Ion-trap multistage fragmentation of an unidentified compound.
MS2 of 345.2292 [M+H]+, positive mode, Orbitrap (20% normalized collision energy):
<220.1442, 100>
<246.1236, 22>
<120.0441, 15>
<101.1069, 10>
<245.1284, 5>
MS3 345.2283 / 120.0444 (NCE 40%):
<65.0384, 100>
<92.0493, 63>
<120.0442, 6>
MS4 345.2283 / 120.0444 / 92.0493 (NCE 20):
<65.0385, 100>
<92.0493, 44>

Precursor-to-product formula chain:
C19H29N4O2+, minus C12H23N3O gives C7H6NO+, minus CO gives C6H6N+
{"formula": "C19H28N4O2", "smiles": "CN1CCN(C(=O)c2ccccc2NC(=O)NC2CCCCC2)CC1"}
